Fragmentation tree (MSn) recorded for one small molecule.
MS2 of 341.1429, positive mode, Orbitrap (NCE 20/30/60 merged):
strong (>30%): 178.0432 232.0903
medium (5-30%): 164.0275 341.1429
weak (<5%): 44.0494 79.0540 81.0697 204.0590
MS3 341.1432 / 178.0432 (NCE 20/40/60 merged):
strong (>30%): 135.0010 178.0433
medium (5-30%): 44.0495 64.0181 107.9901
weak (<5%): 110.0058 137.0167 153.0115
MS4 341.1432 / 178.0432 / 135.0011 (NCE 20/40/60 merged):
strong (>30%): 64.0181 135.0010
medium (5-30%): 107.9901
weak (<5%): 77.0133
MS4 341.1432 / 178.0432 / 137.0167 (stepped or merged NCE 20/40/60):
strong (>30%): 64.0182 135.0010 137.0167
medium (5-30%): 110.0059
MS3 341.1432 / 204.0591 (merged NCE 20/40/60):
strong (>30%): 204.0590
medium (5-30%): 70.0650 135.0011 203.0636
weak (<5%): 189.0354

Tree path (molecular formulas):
C18H21N4OS+, minus C10H13NO gives C8H8N3S+, minus C2H5N gives C6H3N2S+
C18H21N4OS+, minus C10H13NO gives C8H8N3S+, minus C2H3N gives C6H5N2S+
C18H21N4OS+, minus C8H11NO gives C10H10N3S+
{"adduct": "[M+H]+", "formula": "C18H20N4OS", "smiles": "Cc1cccc(OCC2CCCN(c3ncnc4ccsc34)C2)n1"}
